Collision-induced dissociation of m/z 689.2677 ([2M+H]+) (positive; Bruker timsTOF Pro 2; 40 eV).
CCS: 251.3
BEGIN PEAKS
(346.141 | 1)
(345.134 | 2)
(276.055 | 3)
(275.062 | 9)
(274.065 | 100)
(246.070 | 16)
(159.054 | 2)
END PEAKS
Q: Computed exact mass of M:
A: 344.1307
Q: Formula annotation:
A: C17H20N4O2S
Q: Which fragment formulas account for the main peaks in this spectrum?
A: 274.065 C13H12N3O2S+, 246.070 C12H12N3OS+
Q: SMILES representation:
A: Cc1ccn2cc(C(=O)N3CSCC3C(=O)N3CCCC3)nc2c1
